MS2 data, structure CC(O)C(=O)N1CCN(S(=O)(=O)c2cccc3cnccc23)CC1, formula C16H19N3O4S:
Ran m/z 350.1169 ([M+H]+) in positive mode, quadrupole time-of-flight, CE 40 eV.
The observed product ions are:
Product m/z	85.076	86.084	128.050	129.058	130.066	146.061	194.028	278.097
intensity	100.0	42.3	32.9	88.5	70.4	61.9	25.7	67.8
Ion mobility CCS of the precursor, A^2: 171.3
